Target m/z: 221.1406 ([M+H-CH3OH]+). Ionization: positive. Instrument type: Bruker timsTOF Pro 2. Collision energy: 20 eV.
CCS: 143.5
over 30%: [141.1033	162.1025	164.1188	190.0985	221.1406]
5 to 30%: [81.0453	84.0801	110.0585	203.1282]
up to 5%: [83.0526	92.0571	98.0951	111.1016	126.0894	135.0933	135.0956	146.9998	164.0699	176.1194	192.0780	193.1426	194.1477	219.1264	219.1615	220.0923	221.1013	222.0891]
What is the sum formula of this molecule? C12H20N4O2. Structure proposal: CNC(=O)C1(COC)CCCN1Cc1cc[nH]n1. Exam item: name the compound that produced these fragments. 2-(methoxymethyl)-N-methyl-1-[(1H-pyrazol-3-yl)methyl]pyrrolidine-2-carboxamide.
